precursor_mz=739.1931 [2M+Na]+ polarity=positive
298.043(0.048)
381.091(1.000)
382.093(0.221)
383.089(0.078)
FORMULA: C16H15FN6OS
SMILES: CC(NC(=O)c1cnc(-c2ccccc2F)s1)c1nnnn1C1CC1
INSTRUMENT: Bruker timsTOF Pro 2
COLLISION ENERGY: 40 eV
CCS: 257.0
